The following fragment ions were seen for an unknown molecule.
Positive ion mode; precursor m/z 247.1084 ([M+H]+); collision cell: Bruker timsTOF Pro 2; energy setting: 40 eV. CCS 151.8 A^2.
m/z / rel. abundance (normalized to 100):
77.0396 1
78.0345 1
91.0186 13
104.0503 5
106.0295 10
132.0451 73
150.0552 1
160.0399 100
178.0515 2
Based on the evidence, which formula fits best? C13H14N2O3. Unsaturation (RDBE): 8. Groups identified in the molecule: amide; alcohol; benzene ring. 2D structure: C1N(C(=O)c2cccc3oc(C)nc23)CC1(C)O.
